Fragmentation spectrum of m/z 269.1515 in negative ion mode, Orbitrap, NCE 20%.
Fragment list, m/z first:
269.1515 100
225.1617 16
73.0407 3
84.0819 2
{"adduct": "[M-H]-", "formula": "C13H22N2O4", "smiles": "CN(C(=O)N1CCCC(C(=O)O)C1)C1CCOCC1"}
